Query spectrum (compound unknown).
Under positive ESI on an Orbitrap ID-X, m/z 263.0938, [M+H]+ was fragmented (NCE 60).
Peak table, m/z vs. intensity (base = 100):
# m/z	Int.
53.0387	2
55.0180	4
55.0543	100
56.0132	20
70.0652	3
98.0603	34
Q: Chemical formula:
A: C12H11FN4O2
Q: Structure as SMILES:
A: O=C(c1nnc(-c2ccc(F)cn2)o1)N1CCCC1
